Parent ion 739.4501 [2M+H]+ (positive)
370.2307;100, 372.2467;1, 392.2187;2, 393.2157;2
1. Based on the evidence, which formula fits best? C22H28FN3O
2. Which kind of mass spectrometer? Bruker timsTOF Pro 2
3. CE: 20 eV
4. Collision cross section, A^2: 254.4
